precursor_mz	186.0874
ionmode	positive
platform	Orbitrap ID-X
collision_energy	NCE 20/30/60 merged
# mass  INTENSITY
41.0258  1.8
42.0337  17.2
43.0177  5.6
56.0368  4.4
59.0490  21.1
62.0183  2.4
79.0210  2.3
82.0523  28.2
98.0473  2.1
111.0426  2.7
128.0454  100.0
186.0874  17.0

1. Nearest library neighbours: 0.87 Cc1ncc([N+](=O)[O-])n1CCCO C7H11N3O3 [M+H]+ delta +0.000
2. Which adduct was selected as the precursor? [M+H]+
3. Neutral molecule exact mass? 185.0800
4. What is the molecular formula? C7H11N3O3
5. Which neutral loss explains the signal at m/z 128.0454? C3H6O
6. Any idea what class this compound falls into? Imidazoles
7. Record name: Secnidazole
8. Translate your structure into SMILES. Cc1ncc([N+](=O)[O-])n1CC(C)O
